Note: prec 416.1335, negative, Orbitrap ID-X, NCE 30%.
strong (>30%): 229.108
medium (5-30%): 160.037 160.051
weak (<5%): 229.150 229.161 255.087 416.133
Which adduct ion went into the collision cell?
[M-H]-
Which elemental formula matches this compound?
C20H18F3N5O2
Present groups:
urea; benzene ring; piperazine; furan; trifluoromethyl
Elucidated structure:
O=C(Nc1ccc(C(F)(F)F)cc1)N1CCN(c2ccc(-c3ccco3)nn2)CC1
